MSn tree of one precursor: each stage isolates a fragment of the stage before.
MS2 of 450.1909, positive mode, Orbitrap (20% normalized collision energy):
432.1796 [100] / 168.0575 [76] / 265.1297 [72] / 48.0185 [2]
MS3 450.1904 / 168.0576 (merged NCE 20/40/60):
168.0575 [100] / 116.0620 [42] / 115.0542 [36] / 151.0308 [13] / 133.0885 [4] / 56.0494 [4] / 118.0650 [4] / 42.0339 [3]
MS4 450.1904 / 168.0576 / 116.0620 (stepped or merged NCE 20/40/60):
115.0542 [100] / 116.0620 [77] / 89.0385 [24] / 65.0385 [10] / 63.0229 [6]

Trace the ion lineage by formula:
C21H29ClN5O4+, minus C12H18N4O4 gives C9H11ClN+, minus ClH3N gives C9H8+
{"adduct": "[M+H]+", "formula": "C21H28ClN5O4", "smiles": "CC1CN(C(=O)Cn2cc(NC(=O)NCC(C)(O)c3cccc(Cl)c3)cn2)CC(C)O1"}
